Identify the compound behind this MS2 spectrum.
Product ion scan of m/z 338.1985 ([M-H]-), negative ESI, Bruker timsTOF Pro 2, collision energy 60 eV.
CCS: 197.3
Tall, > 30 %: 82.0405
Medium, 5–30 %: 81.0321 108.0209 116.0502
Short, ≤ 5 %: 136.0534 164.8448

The [M-H]- assignment implies a neutral mass of 338.1985 + 1.0073 = 339.2058 Da.
Entry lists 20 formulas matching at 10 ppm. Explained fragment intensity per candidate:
C19H25N5O -0.4 ppm, 98%
C16H26FN5O2 -3.8 ppm, 98%
C17H30N3O2P -5.3 ppm, 98%
Candidate C19H25N5O preferred (-0.4 ppm, RDBE 10); candidates such as C16H26FN5O2 achieve the same coverage only with more heteroatom kinds.
Consistent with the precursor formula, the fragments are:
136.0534 C6H6N3O-, loss of C13H18N2
116.0502 C8H6N-, loss of C11H18N4O
108.0209 C4H2N3O-, loss of C15H22N2
82.0405 C3H4N3-, loss of C16H20N2O
Confirmed: CCC(C)n1nccc1NC(=O)C(C)N(C)Cc1ccc(C#N)cc1 (C19H25N5O).
